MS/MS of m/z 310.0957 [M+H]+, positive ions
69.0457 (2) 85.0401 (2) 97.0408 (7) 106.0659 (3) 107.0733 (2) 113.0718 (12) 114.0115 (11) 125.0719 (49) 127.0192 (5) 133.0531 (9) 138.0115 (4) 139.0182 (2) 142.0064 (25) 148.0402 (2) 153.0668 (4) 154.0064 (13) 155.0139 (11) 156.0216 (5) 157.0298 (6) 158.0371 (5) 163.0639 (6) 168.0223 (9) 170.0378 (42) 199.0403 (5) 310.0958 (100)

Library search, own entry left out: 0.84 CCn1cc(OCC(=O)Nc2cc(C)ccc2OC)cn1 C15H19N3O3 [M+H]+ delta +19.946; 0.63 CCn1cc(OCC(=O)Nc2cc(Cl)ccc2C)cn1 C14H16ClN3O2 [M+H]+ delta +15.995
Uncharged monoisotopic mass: 309.0880
Which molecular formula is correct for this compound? C14H16ClN3O3
Which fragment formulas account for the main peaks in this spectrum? 170.0378 C8H9ClNO+, 168.0223 C8H7ClNO+, 154.0064 C7H5ClNO+, 142.0064 C6H5ClNO+, 125.0719 C6H9N2O+, 114.0115 C5H5ClN+, 113.0718 C5H9N2O+, 97.0408 C4H5N2O+
Inferred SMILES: CCn1cc(OCC(=O)Nc2cc(Cl)ccc2OC)cn1
Instrument: Bruker timsTOF Pro 2
Collision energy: stepped 20/40/60 eV
CCS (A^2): 179.9
